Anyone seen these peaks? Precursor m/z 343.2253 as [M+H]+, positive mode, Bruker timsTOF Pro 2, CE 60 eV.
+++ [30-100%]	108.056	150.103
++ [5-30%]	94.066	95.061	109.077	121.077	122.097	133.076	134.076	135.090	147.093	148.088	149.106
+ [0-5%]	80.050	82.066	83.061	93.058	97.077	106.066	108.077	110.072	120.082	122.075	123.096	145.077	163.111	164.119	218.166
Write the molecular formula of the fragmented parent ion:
C18H27N6O+
What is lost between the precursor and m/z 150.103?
C10H15N3O
Elemental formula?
C18H26N6O
Which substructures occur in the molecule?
lactam; tertiary amine; piperidine; pyrazole
Structure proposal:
Cc1cc(C2CCCN(C3CCCN(c4cnn(C)c4)C3=O)C2)n[nH]1
